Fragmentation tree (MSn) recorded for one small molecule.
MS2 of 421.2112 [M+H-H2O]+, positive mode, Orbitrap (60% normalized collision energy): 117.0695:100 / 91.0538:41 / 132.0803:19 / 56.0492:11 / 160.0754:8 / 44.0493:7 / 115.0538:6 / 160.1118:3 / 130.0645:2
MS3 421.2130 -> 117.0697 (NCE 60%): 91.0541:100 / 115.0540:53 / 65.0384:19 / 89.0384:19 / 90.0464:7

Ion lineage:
C25H29N2O4+ -(C16H20N2O4)-> C9H9+
- Candidate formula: C25H30N2O5
- Which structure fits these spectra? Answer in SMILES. CCOC(=O)C(CCc1ccccc1)NC(C)C(=O)N1Cc2ccccc2CC1C(=O)O
- Compound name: quinapril
